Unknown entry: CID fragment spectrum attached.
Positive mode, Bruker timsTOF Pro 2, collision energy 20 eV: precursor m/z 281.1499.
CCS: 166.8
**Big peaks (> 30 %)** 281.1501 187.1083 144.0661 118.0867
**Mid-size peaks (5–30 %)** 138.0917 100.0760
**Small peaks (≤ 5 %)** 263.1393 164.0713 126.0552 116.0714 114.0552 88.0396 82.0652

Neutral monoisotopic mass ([M+H]+): 281.1499 - 1.0073 = 280.1426 Da
Filtering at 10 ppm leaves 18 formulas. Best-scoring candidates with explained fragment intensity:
C14H20N2O4 +1.1 ppm, 100%
C11H21FN2O5 -3.0 ppm, 94%
C8H21N6O3P +4.8 ppm, 100%
Candidate C14H20N2O4 preferred (+1.1 ppm, RDBE 6); candidates such as C8H21N6O3P achieve the same coverage only with more heteroatom kinds.
Fragment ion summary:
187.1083 C8H15N2O3+, loss of C6H6O
144.0661 C6H10NO3+, loss of C8H11NO
138.0917 C8H12NO+, loss of C6H9NO3
118.0867 C5H12NO2+, loss of C9H9NO2
100.0760 C5H10NO+, loss of C9H11NO3; methylene-morpholinium
Fragment-to-structure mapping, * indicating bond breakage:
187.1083 *CCNC(=O)N1CCOC(CO)C1
144.0661 *C(=O)N1CCOC(CO)C1
138.0917 *NCCOc1ccccc1
118.0867 *N1CCOC(CO)C1
Conclusion: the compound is O=C(NCCOc1ccccc1)N1CCOC(CO)C1, formula C14H20N2O4.
